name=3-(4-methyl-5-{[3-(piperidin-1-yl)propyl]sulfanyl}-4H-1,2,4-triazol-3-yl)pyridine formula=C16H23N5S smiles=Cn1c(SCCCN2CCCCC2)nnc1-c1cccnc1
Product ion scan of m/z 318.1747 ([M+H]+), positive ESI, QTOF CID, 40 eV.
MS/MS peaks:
m/z 98.0975:815, 126.1287:1000, 132.0562:62, 158.1006:60, 205.0550:39, 233.0865:162
Collision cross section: 178.0
